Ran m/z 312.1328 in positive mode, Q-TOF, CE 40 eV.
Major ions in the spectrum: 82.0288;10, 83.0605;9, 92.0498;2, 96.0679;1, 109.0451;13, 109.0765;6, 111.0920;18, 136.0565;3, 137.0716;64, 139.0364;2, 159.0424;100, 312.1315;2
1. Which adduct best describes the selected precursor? [M+H]+
2. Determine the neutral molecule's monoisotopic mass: 311.1245
3. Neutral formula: C15H16F3N3O
4. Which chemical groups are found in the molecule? amide; benzene ring; pyrazole; trifluoromethyl
5. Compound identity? 3-ethyl-1-methyl-N-{[2-(trifluoromethyl)phenyl]methyl}-1H-pyrazole-4-carboxamide
6. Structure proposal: CCc1nn(C)cc1C(=O)NCc1ccccc1C(F)(F)F
